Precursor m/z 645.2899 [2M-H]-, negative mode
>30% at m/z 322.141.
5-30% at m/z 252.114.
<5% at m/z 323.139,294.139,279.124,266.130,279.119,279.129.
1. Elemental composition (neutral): C16H17N7O
2. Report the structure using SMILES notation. O=C(Nc1ccc(Cc2nnn[nH]2)cc1)c1[nH]nc2c1CCCC2
3. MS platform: Bruker timsTOF Pro 2
4. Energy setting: 20/40/60 eV combined
5. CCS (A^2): 252.6
